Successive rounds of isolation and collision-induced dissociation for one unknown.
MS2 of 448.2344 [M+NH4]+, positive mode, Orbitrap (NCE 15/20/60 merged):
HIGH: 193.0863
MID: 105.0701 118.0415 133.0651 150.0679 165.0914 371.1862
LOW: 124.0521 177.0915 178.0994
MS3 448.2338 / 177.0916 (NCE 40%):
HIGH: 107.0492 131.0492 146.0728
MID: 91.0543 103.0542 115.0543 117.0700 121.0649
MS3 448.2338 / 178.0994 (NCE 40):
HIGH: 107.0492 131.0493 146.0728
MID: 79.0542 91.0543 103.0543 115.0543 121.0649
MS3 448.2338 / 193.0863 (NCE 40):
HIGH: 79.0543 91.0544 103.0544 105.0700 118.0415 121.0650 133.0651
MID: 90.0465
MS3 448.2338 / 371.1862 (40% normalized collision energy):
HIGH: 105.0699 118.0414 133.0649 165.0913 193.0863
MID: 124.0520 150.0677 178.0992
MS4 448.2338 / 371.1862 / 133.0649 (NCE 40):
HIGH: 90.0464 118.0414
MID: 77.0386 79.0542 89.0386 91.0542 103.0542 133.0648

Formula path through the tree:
C24H34NO7+, minus C13H21NO5 gives C11H13O2+
C24H34NO7+, minus C13H20NO5 gives C11H14O2+
C24H34NO7+, minus C13H21NO4 gives C11H13O3+
C24H34NO7+, minus C2H7NO2 gives C22H27O5+, minus C13H18O4 gives C9H9O+
So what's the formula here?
C24H30O7
Compound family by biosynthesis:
Shikimates and Phenylpropanoids / Lignans / Neolignans
Which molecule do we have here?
Maceneolignan H
Suggested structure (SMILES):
C=CCc1cc(OC)c(OC(C)C(OC(C)=O)c2ccc(OC)c(OC)c2)c(OC)c1
List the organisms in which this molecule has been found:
Myristica fragrans
